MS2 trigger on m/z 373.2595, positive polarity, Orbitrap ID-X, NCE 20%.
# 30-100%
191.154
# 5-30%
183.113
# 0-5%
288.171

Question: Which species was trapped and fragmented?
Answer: [M+H]+
Question: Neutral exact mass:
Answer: 372.2525
Question: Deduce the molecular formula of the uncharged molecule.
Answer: C21H32N4O2
Question: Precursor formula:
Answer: C21H33N4O2+
Question: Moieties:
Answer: amide, tertiary amine, urea, benzene ring, piperidine, piperazine
Question: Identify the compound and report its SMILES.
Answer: O=C(CCNC(=O)N1CCN(CCc2ccccc2)CC1)N1CCCCC1
